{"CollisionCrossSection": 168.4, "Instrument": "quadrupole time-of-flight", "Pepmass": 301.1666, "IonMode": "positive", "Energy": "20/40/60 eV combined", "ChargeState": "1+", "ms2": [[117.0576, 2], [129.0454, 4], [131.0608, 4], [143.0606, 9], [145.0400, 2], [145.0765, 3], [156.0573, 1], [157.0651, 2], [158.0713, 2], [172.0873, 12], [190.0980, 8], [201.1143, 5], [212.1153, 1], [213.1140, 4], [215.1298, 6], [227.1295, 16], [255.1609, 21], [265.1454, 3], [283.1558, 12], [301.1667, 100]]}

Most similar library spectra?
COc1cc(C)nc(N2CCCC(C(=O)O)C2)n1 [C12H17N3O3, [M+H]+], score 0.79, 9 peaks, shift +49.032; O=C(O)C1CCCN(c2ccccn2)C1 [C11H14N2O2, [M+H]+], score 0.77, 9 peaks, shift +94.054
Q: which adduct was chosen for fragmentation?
[M+H]+
Assigned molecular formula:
C16H20N4O2
Formula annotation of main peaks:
283.1558 C16H19N4O+; 255.1609 C15H19N4+; 227.1295 C13H15N4+; 172.0873 C10H10N3+; 143.0606 C9H7N2+
Best-matching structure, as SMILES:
CN(C)c1nc(N2CCCC(C(=O)O)C2)nc2ccccc12
